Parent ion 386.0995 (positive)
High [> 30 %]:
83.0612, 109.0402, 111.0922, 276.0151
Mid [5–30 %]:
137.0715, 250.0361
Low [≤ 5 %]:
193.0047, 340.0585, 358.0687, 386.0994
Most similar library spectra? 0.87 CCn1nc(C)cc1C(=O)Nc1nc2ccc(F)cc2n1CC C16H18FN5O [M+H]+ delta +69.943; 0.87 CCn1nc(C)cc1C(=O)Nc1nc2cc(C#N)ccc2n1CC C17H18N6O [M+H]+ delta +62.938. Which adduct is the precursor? [M+H]+. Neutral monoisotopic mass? 385.0917. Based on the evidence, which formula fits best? C16H15ClF3N5O. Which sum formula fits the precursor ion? C16H16ClF3N5O+. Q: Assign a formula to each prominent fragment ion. 276.0151 C10H6ClF3N3O+; 111.0922 C6H11N2+; 83.0612 C4H7N2+. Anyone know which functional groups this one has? amide, benzene ring, imidazole, pyrazole, trifluoromethyl, aryl chloride. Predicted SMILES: CCn1nc(C)cc1C(=O)Nc1nc2c(Cl)cccc2n1CC(F)(F)F. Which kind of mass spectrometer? Bruker timsTOF Pro 2. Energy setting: 40 eV. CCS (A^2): 186.8.
